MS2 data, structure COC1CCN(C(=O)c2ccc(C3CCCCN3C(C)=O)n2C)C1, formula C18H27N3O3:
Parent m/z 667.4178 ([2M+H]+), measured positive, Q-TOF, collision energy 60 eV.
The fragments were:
84.0807 65.8 (C5H10N+)
100.0390 5.9 (C4H6NO2+)
108.0444 100.0 (C6H6NO+)
126.0914 42.1 (C7H12NO+)
128.0705 23.5 (C6H10NO2+)
191.1175 3.1 (C11H15N2O+)
209.1288 68.2 (C11H17N2O2+)
233.1269 15.7 (C13H17N2O2+)
